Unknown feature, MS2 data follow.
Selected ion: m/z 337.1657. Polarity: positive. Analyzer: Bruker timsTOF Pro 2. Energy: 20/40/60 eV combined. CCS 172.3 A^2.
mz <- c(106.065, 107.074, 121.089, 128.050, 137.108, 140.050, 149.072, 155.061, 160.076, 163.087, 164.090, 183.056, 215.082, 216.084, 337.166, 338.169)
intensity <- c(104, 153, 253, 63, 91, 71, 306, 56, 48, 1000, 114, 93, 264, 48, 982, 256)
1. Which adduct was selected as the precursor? [M+H]+
2. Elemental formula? C19H20N4O2
3. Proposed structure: COc1cc(CNC(=O)NCc2ccc(C)nc2)c2ccccc2n1
